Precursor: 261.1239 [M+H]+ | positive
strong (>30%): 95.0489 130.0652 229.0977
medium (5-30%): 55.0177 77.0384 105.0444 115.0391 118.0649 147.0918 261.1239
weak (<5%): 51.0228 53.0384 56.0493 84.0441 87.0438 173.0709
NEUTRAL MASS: 260.1161
CANDIDATE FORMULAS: C9H19F3N2OS (-1.5 ppm), C14H16N2O3 (+2.0 ppm), C11H17FN2O4 (-2.4 ppm), C13H21ClO3 (-5.0 ppm); 9 CHNOPSFCl formulas within 5 ppm
FORMULA: C14H16N2O3
PRECURSOR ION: C14H17N2O3+
SMILES: COC(=O)CCC(=O)N1CCC(c2ccccc2)=N1
INSTRUMENT: Orbitrap ID-X
COLLISION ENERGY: stepped or merged NCE 15/20/60
